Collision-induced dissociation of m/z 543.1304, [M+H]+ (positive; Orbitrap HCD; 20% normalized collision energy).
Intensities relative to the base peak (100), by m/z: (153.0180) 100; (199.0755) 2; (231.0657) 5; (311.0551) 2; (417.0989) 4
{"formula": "C30H22O10", "class": "Phenylpropanoids and polyketides > Flavonoids > Biflavonoids and polyflavonoids", "smiles": "O=C1c2c(O)cc(O)cc2OC(c2ccc(O)cc2)C1C1C(=O)c2c(O)cc(O)cc2OC1c1ccc(O)cc1"}
